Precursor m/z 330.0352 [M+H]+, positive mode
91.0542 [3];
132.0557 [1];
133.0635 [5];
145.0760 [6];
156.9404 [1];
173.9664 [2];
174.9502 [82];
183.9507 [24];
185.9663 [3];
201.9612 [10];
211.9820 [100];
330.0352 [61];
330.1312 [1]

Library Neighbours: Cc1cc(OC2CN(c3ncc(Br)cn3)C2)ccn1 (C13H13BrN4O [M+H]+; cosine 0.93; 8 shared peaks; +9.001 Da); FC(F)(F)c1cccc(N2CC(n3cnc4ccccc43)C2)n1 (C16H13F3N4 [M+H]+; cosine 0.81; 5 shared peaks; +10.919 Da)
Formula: C14H12BrN5
Precursor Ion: C14H13BrN5+
Fragments: 211.9820 C7H7BrN3+, 185.9663 C5H5BrN3+, 183.9507 C5H3BrN3+, 145.0760 C9H9N2+, 133.0635 C7H7N3+
Smiles: c1ccc2c(c1)ncn2C1CN(c2ncc(Br)cn2)C1
Instrument: Orbitrap ID-X
Collision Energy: merged NCE 20/30/60
